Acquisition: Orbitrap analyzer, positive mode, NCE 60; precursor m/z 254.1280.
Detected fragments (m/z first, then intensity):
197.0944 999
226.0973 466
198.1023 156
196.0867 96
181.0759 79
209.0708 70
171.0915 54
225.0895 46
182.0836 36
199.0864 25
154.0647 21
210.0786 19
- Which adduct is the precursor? [M+H]+
- Neutral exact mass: 253.1215
- The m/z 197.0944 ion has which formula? C12H11N3+
- What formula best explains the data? C15H15N3O
- So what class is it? Quinolines and derivatives / Benzoquinolines
- Compound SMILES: c1cc(OCC)cc2c(N)c3ccc(N)cc3nc12
- Identify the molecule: Ethacridine
